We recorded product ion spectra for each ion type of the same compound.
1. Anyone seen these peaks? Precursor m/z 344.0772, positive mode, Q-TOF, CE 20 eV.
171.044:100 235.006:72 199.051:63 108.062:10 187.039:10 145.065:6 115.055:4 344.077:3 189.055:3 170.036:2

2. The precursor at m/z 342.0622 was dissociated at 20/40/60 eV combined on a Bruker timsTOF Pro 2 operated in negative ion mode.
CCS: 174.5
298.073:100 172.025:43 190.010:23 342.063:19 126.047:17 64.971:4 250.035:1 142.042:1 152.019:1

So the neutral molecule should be 343.0699 from 344.0772 as [M+H]+, 343.0695 from 342.0622 as [M-H]-.
Elemental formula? C15H15F2NO4S
Label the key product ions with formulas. from the [M-H]- precursor, 298.073 C14H14F2NO2S-, 172.025 C4H8F2NO2S-, 126.047 C10H6-, 64.971 HO2S-
Identified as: 5-[(2,2-difluoroethyl)(ethyl)sulfamoyl]naphthalene-1-carboxylic acid
Suggested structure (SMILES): C(C(F)F)N(CC)S(=O)(=O)c1cccc2c(C(=O)O)cccc12
